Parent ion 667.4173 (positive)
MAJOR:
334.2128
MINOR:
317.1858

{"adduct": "[2M+H]+", "formula": "C18H27N3O3", "smiles": "C1(NC(=O)c2cc(C(C)C)cc(C(C)C)c2O)CCN(C(N)=O)C1", "instrument": "Bruker timsTOF Pro 2", "collision_energy": "20 eV", "ccs": "252.8"}
